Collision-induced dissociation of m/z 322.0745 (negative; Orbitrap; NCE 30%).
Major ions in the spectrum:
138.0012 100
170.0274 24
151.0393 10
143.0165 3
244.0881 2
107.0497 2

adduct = [M-H]-
fragments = 170.0274 C7H8NO2S-, 151.0393 C8H7O3-, 143.0165 C6H7O2S-, 138.0012 C6H4NOS-
formula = C15H17NO5S
rdbe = 8
groups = carboxylic acid; ester; amide; methoxy; thiophene
smiles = COC(=O)c1cc(C)sc1NC(=O)C1CC=CCC1C(=O)O
